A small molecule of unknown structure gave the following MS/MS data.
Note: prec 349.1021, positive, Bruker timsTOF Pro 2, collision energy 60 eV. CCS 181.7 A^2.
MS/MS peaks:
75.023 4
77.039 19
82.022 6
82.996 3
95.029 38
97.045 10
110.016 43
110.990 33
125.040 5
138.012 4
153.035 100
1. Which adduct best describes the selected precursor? [M+H]+
2. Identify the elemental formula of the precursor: C17H18FN2O3S+
3. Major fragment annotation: 153.035 C8H6FO2+, 125.040 C7H6FO+, 110.990 C5H3OS+, 110.016 C6H3FO+, 97.045 C6H6F+, 95.029 C6H4F+, 82.022 C5H3F+, 77.039 C6H5+
4. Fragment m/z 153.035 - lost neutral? C9H12N2OS
5. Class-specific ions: 77.039 = phenyl
6. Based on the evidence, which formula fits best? C17H17FN2O3S
7. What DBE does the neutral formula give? 10
8. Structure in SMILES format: COc1ccc(C(=O)N2CCN(C(=O)c3cccs3)CC2)c(F)c1
9. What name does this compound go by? 1-(2-fluoro-4-methoxybenzoyl)-4-(thiophene-2-carbonyl)piperazine
